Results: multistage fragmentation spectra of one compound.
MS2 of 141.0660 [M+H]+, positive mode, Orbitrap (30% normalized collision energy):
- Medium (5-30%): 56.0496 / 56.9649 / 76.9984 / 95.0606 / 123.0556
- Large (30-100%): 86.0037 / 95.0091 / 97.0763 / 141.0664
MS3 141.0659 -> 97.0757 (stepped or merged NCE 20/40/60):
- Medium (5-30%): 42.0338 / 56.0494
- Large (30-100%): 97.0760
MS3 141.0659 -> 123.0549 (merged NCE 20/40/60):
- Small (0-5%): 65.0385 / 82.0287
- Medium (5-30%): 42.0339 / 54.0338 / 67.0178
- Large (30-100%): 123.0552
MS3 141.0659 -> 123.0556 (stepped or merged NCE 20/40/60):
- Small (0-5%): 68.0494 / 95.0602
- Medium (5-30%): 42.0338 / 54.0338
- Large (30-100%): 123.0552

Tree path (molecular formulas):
C6H9N2O2+ -(CO2)-> C5H9N2+
C6H9N2O2+ -(H2O)-> C6H7N2O+
C6H9N2O2+ -(H2O)-> C6H7N2O+
FORMULA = C6H8N2O2
SMILES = Cc1n[nH]c(C)c1C(=O)O
